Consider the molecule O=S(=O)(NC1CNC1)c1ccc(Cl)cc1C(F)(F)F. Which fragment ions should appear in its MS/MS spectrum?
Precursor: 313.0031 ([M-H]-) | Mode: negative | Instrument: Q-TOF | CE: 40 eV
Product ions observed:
strong (>30%): 193.004 178.988 [C7H3ClF3-] 213.974 [C8H5ClNO2S-]
medium (5-30%): 172.997 152.991 220.014 150.011
weak (<5%): 159.995 77.977 68.995 [CF3-]
